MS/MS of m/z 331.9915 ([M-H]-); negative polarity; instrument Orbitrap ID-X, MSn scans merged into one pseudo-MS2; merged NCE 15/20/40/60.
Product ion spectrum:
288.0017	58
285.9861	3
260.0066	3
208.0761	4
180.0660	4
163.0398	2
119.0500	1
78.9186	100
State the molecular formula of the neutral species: C15H12BrNO3
Assign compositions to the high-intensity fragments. 288.0017 C14H11BrNO-; 260.0066 C13H11BrN-; 208.0761 C14H10NO-; 180.0660 C9H10NO3-; 78.9186 Br-
What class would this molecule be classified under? Benzophenones
List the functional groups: carboxylic acid; ketone; aniline nitrogen; benzene ring; aryl bromide
Name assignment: Bromfenac
SMILES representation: Nc1c(CC(=O)O)cccc1C(=O)c1ccc(Br)cc1
